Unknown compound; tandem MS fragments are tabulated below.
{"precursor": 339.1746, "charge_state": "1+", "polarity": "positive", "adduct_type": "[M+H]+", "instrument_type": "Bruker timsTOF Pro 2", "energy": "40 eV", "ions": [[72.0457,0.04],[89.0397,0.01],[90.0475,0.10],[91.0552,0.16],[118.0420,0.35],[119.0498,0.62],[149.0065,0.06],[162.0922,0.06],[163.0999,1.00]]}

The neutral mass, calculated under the [M+H]+ assumption, is 339.1746 - 1.0073 = 338.1673 Da.
Taking C17H26N2O3S from the 43 candidates at 10 ppm (+2.7 ppm error, RDBE 6).
Main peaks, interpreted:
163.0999 C10H13NO+, loss of C7H14NO2S
162.0922 C10H12NO+, loss of C7H15NO2S
149.0065 C8H5OS+, loss of C9H22N2O2
119.0498 C8H7O+, loss of C9H20N2O2S
118.0420 C8H6O+, loss of C9H21N2O2S
91.0552 C7H7+, loss of C10H20N2O3S; benzyl/tropylium
90.0475 C7H6+, loss of C10H21N2O3S
72.0457 C3H6NO+, loss of C14H21NO2S
Verdict: CCC(CC)NC(=O)CS(=O)Cc1cccc(C(=O)N(C)C)c1 (formula C17H26N2O3S).
Similar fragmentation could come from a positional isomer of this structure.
